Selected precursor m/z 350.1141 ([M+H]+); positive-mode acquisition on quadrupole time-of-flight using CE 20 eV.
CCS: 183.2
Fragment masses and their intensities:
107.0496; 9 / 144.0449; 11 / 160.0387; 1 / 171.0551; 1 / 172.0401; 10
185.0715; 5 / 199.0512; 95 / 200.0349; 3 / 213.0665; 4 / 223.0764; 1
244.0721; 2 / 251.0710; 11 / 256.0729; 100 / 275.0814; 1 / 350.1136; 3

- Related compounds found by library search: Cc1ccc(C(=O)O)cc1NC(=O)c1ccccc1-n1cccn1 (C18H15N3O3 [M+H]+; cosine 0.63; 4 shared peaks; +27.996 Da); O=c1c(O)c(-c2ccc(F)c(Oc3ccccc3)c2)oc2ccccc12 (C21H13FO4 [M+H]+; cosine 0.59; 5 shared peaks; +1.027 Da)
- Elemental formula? C19H15N3O4
- Identify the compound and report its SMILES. Cc1nonc1NC(=O)c1oc2ccccc2c1COc1ccccc1
